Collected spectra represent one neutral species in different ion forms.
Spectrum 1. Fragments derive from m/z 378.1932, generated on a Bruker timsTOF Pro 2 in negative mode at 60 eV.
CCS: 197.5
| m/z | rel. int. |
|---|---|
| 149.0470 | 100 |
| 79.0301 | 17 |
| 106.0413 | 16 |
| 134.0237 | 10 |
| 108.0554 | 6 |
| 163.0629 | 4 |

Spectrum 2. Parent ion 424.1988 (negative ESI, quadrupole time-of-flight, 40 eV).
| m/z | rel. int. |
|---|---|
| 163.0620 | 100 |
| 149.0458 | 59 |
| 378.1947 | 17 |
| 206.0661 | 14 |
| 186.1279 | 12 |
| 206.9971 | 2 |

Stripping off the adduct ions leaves 379.2005 from 378.1932 as [M-H]-, 379.2006 from 424.1988 as [M+HCOO]-.
Which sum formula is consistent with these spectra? C21H25N5O2
Key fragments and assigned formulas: from the [M-H]- precursor, 163.0629 C7H7N4O-, 149.0470 C6H5N4O-
Structural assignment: Cn1ncc2c(=O)n(CC(=O)NC3CC(C)(C)CCc4ccccc43)cnc21
